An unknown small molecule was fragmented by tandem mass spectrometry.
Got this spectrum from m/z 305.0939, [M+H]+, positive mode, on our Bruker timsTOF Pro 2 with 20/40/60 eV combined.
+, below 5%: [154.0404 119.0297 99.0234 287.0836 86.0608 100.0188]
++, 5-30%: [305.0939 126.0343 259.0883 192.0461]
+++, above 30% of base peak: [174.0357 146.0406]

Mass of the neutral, [M+H]+ basis: 305.0939 - 1.0073 = 304.0866 Da
Mass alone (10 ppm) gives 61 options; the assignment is C15H13FN2O4, error +2.3 ppm, RDBE 10.
Proposed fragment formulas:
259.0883 C14H12FN2O2+, loss of formic acid (or H2O + CO) (CH2O2)
174.0357 C10H5FNO+, loss of C5H9NO3
146.0406 C9H5FN+, loss of C6H9NO4
126.0343 C9H4N+, loss of C6H10FNO4
Candidate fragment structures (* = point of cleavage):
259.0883 *C1COCCN1C(=O)c1cc(F)cc2cccnc12
174.0357 *C(=O)c1cc(F)cc2cccnc12
146.0406 *c1cc(F)cc2cccnc12
126.0343 *c1cc(*)c2ncccc2c1
Result: 4-(6-fluoroquinoline-8-carbonyl)morpholine-3-carboxylic acid | C15H13FN2O4 | O=C(O)C1COCCN1C(=O)c1cc(F)cc2cccnc12
